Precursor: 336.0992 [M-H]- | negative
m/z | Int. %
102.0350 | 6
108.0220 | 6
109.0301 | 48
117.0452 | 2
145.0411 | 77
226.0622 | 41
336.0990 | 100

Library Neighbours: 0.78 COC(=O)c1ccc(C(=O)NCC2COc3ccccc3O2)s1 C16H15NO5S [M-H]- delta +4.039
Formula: C18H15N3O4
Smiles: O=C(NCC1COc2ccccc2O1)c1n[nH]c(=O)c2ccccc12
Instrument: Bruker timsTOF Pro 2
Collision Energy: stepped 20/40/60 eV
Ccs: 184.9
